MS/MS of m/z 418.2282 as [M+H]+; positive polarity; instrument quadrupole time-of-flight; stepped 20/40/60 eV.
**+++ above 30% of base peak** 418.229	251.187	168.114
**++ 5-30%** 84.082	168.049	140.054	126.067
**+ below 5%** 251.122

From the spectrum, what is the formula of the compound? C21H31N5O2S. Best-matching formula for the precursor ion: C21H32N5O2S+. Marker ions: 84.082 = tetrahydropyridinium (piperidine type). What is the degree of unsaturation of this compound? 9. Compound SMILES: CC(C)c1nc(CC(=O)N2CCCC(n3ncc(N(C)C(C)C)cc3=O)C2)cs1.
